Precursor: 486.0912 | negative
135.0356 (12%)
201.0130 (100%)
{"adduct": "[M+HCOO]-", "formula": "C19H21ClFN3O4S", "smiles": "CN1c2ccc(F)cc2N(CCNC(=O)C(C)(C)Oc2ccc(Cl)cc2)S1(=O)=O", "instrument": "Orbitrap ID-X", "collision_energy": "merged NCE 15/20/60"}
